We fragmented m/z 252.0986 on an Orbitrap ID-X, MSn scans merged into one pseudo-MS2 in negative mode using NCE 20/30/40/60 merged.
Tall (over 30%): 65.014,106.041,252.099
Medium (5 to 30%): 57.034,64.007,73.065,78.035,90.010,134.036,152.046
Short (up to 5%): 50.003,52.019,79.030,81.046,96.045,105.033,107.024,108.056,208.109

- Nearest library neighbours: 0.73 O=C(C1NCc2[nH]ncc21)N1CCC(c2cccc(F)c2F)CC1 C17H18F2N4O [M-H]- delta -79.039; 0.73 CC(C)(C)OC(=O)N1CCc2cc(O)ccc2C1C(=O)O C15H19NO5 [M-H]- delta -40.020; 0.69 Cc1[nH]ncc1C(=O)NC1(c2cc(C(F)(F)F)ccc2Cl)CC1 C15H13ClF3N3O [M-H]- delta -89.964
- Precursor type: [M-H]-
- Neutral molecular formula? C11H15N3O4
- Write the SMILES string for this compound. CC(C)(C)OC(=O)N1Cc2[nH]ncc2C1C(=O)O
- Identify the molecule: (R)-5-(TERT-BUTOXYCARBONYL)-2,4,5,6-TETRAHYDROPYRROLO[3,4-C]PYRAZOLE-4-CARBOXYLIC ACID
